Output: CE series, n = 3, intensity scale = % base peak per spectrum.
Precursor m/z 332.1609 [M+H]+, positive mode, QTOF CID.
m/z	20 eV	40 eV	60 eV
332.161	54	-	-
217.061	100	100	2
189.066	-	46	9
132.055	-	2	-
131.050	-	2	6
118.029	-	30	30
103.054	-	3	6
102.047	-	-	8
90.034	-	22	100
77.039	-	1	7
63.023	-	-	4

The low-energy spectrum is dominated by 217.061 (C11H9N2O3+), the high-energy spectrum by 90.034 (C6H4N+).
Q: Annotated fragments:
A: 217.061 C11H9N2O3+; 189.066 C10H9N2O2+; 118.029 C7H4NO+; 90.034 C6H4N+
Q: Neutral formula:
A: C17H21N3O4
Q: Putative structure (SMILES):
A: COCc1nnc(-c2cccc(C(=O)N3CCOCC(C)C3)c2)o1
